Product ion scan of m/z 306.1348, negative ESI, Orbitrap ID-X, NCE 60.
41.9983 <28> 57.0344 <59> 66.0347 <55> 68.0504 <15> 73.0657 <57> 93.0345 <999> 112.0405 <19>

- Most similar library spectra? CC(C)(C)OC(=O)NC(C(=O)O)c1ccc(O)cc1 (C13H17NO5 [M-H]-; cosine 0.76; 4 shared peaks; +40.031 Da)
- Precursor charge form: [M-H]-
- Which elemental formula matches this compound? C16H21NO5
- Major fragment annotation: 93.0345 C6H5O-, 73.0657 C4H9O-, 66.0347 C4H4N-, 57.0344 C3H5O-
- SMILES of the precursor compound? CC(C)(C)OC(=O)N1CC(Oc2ccccc2)CC1C(=O)O
